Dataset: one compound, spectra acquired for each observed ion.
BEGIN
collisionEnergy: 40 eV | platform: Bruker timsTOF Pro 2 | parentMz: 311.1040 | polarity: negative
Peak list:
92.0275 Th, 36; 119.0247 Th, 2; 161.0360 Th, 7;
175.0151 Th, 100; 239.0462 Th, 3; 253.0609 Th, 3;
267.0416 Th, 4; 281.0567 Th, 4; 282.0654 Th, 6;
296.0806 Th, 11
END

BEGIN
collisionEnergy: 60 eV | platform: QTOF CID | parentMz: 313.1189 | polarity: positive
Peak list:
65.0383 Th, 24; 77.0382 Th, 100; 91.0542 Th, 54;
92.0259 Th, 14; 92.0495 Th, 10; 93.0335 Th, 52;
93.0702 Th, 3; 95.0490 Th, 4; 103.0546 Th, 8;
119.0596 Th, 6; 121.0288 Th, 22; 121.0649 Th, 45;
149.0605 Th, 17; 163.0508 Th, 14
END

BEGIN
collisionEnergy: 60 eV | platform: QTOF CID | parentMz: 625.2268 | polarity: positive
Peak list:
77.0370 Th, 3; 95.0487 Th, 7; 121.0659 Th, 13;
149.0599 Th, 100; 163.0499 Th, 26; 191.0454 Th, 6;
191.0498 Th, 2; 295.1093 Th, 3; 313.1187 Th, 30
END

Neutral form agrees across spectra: 312.1113 from 311.1040 as [M-H]-, 312.1116 from 313.1189 as [M+H]+, 312.1098 from 625.2268 as [2M+H]+.
FORMULA	C17H16N2O4
FRAGMENTS	from the [M+H]+ precursor, 121.0649 C8H9O+, 93.0335 C6H5O+, 91.0542 C7H7+, 77.0382 C6H5+, 65.0383 C5H5+
SMILES	CCOc1cccc(C(=O)Nc2ccc3c(c2)oc(=O)n3C)c1
NAME	3-ethoxy-N-(3-methyl-2-oxo-2,3-dihydro-1,3-benzoxazol-6-yl)benzamide
